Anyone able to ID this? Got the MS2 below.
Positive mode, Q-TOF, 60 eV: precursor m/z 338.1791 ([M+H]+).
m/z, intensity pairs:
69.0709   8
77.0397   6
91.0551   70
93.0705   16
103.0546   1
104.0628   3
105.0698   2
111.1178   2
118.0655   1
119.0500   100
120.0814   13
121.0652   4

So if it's [M+H]+, the molecule itself is 338.1791 - 1.0073 = 337.1718 Da.
10 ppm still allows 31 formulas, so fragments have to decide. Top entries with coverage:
C18H25ClFN3 -0.8 ppm, 100%
C16H21F2N5O +1.2 ppm, 100%
C18H27NO3S +2.0 ppm, 100%
C16H24FN5S -5.4 ppm, 100%
C15H23N5O4 -9.4 ppm, 100%
Candidates C18H27NO3S and C15H23N5O4 share identical fragment coverage; final call C18H27NO3S (+2.0 ppm, RDBE 6).
Formulas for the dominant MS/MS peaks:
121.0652 C8H9O+, loss of C10H19NO2S
120.0814 C8H10N+, loss of C10H18O3S
119.0500 C8H7O+, loss of C10H21NO2S
93.0705 C7H9+, loss of C11H19NO3S
91.0551 C7H7+, loss of C11H21NO3S; benzyl/tropylium
77.0397 C6H5+, loss of C12H23NO3S; phenyl
69.0709 C5H9+, loss of C13H19NO3S
Structural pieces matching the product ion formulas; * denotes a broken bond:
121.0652 *CC1CCC(C(*)=O)CC1
120.0814 *Cc1ccccc1CN*
77.0397 *c1ccccc1*
Everything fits CCC1CCC(C(=O)NCc2ccccc2CS(C)(=O)=O)CC1, a C18H27NO3S molecule.
